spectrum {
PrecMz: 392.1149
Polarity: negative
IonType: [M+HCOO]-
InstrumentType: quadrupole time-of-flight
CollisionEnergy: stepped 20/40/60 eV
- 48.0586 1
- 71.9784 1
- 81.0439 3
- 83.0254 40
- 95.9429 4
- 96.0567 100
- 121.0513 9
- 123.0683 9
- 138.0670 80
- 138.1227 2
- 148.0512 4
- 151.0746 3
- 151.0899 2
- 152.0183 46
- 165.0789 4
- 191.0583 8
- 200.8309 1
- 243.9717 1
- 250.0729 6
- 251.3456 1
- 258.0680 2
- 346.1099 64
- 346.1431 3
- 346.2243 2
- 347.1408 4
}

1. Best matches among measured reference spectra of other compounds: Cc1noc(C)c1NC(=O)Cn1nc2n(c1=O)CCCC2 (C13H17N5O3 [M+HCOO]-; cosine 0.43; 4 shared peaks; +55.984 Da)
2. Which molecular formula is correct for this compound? C14H17N7O2S
3. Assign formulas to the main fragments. 346.1099 C14H16N7O2S-; 152.0183 C7H6NOS-; 96.0567 C4H6N3-
4. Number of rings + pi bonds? 10
5. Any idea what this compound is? 3-{5-methyl-1-[(5-methyl-1,2,4-oxadiazol-3-yl)methyl]-1H-1,2,3-triazol-4-yl}-1-[1-(thiophen-2-yl)ethyl]urea
6. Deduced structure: Cc1nc(Cn2nnc(NC(=O)NC(C)c3cccs3)c2C)no1
